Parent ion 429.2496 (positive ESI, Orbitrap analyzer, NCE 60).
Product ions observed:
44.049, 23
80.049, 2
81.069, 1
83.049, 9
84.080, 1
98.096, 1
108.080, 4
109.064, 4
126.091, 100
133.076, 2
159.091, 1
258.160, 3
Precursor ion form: [M+H]+
Which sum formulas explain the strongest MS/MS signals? 126.091 C7H12NO+, 109.064 C7H9O+, 108.080 C7H10N+, 83.049 C5H7O+, 44.049 C2H6N+
The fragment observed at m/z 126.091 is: C7H12NO+
Give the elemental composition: C23H32N4O4
Rings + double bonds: 10
Translate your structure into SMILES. Cc1ccccc1-c1noc(CC2CCCN(C(=O)C(C)NC(=O)OC(C)(C)C)C2)n1
